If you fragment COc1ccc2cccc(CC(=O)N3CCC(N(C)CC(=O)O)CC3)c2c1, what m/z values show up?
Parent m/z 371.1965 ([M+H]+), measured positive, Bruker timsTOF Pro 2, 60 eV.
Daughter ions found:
1) (171.081 1000) <C12H11O+>
2) (128.063 222) <C10H8+>
3) (84.081 161) <C5H10N+>
4) (156.058 131) <C11H8O+>
5) (141.070 48) <C11H9+>
6) (183.080 47) <C13H11O+>
7) (197.084 27) <C13H11NO+>
CCS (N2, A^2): 181.3
